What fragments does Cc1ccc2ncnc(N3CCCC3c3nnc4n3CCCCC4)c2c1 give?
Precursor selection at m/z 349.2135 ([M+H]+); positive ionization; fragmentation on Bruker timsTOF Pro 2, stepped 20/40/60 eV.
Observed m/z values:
Intense (over 30%)	190.1343 [C11H16N3+] 212.1188 [C13H14N3+] 349.2141 [C20H25N6+]
Moderate (5 to 30%)	134.0717 [C7H8N3+] 135.0792 [C7H9N3+] 138.1032 [C7H12N3+] 143.0609 [C9H7N2+] 148.0874 [C8H10N3+] 172.0875 [C10H10N3+]
Faint (up to 5%)	95.0612 160.0878 [C9H10N3+] 198.1033 [C12H12N3+]
